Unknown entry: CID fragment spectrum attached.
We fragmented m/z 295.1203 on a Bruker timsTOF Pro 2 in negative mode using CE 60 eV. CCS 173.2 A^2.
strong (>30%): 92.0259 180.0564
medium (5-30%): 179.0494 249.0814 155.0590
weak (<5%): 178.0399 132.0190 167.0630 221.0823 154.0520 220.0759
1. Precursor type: [M-H]-
2. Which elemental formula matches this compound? C16H16N4O2
3. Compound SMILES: CCOC(=O)Nc1c(-c2ccc(C)cc2)nc2ncccn12
